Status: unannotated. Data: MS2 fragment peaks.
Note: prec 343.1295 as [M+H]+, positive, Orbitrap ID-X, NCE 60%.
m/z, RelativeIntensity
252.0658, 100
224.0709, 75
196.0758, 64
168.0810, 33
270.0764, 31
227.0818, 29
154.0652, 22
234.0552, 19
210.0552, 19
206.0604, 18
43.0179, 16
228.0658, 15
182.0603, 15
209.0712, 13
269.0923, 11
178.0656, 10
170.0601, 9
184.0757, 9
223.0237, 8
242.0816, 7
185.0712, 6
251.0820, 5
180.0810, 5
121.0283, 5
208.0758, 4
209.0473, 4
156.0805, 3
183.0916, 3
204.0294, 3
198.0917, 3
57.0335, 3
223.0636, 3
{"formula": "C18H18N2O5", "smiles": "CCOC(=O)C1=C(N)OC(C)=C(C(C)=O)C12C(=O)Nc1ccccc12"}
